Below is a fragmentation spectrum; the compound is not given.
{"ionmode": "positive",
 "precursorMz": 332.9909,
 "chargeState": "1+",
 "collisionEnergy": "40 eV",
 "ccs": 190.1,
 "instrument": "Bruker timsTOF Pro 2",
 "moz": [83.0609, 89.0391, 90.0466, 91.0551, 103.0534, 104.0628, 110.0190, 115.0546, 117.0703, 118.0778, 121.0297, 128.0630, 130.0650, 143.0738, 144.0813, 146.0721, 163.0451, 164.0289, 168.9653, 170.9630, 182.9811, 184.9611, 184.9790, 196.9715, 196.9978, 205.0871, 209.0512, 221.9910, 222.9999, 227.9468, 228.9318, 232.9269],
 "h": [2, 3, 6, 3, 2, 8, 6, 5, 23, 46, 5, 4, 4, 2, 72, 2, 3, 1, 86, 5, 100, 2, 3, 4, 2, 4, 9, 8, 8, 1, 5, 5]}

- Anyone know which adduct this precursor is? [M+H]+
- What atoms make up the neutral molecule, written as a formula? C11H13BrN2O3S
- Best-matching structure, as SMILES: Cc1cc(Br)ccc1S(=O)(=O)NC1(C(N)=O)CC1
